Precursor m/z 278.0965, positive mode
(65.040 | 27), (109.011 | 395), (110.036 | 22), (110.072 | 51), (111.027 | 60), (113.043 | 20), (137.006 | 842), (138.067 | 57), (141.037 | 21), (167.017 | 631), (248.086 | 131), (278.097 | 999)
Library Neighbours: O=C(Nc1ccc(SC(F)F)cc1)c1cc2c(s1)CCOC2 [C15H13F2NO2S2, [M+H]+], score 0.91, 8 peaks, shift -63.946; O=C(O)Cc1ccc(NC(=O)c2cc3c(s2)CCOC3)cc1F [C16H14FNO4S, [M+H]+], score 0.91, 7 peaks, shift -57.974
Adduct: [M+H]+
Neutral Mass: 277.0885
Candidate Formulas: C8H18F2NO5P (+0.6 ppm), C13H15N3O2S (+2.6 ppm), C7H18Cl2FN5O (+7.1 ppm); 31 CHNOPSFCl formulas within 10 ppm
Formula: C13H15N3O2S
Fragments: 167.017 C8H7O2S+, 137.006 C7H5OS+, 109.011 C6H5S+
Smiles: CCn1cc(NC(=O)c2cc3c(s2)CCOC3)cn1
Instrument: Bruker timsTOF Pro 2
Collision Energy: stepped 20/40/60 eV
Ccs: 172.1
